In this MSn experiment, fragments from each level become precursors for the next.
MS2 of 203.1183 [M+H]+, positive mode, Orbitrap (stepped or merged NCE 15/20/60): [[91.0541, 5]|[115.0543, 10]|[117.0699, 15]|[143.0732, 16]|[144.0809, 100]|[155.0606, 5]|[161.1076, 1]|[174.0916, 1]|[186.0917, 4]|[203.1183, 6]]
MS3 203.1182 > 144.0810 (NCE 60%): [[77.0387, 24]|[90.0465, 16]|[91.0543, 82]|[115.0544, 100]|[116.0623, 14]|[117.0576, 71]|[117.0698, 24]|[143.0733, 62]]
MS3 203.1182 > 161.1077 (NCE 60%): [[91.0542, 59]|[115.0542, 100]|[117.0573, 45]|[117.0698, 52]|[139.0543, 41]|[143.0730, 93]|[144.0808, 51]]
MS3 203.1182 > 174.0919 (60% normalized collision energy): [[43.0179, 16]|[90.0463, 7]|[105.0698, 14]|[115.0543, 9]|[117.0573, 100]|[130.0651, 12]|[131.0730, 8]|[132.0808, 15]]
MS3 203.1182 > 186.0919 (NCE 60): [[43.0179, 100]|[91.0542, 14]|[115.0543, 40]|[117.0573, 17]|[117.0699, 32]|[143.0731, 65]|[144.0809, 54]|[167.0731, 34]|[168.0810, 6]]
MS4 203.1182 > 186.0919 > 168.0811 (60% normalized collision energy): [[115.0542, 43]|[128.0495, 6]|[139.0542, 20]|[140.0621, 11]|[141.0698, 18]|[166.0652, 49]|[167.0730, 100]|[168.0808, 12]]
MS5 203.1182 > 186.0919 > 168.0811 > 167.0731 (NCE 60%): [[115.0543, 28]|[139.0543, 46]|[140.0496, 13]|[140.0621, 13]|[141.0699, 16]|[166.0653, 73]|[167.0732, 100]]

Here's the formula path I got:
C12H15N2O+ -(C2H5NO)-> C10H10N+
C12H15N2O+ -(C2H2O)-> C10H13N2+
C12H15N2O+ -(CH3N)-> C11H12NO+
C12H15N2O+ -(H3N)-> C12H12NO+ -(H2O)-> C12H10N+ -(H)-> C12H9N+
formula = C12H14N2O
name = N-Acetyltryptamine
smiles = CC(=O)NCCc1c[nH]c2ccccc12
